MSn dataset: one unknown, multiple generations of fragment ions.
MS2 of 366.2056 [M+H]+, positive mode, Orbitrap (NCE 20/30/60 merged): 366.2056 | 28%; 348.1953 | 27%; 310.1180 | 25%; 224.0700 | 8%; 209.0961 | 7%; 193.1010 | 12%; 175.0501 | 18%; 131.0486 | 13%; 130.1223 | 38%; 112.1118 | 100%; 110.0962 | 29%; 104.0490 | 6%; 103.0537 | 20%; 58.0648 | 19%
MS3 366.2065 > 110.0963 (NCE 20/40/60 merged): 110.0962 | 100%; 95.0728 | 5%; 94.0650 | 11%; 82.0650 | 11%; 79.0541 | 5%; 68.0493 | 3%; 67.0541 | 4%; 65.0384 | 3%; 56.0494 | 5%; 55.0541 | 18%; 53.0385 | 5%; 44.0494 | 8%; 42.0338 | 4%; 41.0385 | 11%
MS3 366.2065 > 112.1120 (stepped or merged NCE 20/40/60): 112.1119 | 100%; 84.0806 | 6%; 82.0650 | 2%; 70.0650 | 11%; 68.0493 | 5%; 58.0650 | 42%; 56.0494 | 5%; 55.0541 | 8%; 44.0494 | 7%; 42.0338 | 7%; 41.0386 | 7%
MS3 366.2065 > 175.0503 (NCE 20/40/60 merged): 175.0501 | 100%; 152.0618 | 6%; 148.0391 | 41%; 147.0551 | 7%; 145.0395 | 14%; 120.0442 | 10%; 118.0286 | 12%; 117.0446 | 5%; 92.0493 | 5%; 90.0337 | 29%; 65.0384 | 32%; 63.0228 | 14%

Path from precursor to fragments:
C23H28NO3+ -(C16H16O3)-> C7H12N+
C23H28NO3+ -(C16H14O3)-> C7H14N+
Formula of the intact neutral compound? C23H27NO3. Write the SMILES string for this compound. CN1CCCCC1COC(=O)C1(O)c2ccccc2CCc2ccccc21. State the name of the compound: (1-methyl-2-piperidinyl)methyl 5-hydroxy-10,11-dihydro-5H-dibenzo[a,d]cycloheptene-5-carboxylate.
